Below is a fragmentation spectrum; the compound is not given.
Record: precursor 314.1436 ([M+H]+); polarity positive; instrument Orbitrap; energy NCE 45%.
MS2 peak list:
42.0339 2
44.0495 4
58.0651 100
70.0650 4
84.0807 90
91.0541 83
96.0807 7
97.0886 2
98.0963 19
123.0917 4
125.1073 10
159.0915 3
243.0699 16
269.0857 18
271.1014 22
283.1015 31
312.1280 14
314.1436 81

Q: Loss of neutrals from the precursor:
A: CH5N (methylamine) to 283.1015
Q: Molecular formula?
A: C16H19N5S
Q: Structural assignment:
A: C1C(c2nnc3sc(Cc4ccccc4)nn23)CCCN1C
